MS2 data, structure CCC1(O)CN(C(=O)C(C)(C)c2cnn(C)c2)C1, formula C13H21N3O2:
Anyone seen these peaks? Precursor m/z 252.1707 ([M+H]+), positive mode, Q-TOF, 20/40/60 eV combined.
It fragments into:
+ ≤ 5 %: 102.092 [C5H12NO+], 107.059
++ 5–30 %: 83.060 [C4H7N2+], 95.061, 142.123 [C8H16NO+], 252.172 [C13H22N3O2+]
+++ > 30 %: 123.092 [C7H11N2+]
